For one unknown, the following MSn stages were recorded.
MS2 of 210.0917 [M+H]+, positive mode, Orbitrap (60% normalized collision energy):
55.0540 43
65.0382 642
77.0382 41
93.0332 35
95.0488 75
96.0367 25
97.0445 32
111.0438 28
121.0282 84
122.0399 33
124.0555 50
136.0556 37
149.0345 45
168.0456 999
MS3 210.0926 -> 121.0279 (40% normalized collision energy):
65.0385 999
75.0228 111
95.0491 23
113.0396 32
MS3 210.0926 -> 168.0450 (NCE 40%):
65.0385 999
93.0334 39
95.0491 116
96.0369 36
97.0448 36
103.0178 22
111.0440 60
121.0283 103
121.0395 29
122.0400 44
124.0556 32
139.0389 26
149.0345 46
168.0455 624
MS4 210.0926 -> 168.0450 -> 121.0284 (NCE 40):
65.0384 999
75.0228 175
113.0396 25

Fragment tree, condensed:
C11H13FNO2+ -(C4H8FN)-> C7H5O2+
C11H13FNO2+ -(C3H6)-> C8H7FNO2+ -(CH2FN)-> C7H5O2+
Neutral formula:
C11H12FNO2
Which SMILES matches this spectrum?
O=C(O)c1ccc(N2CCCC2)c(F)c1
Name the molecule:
3-fluoro-4-pyrrolidinobenzoic acid
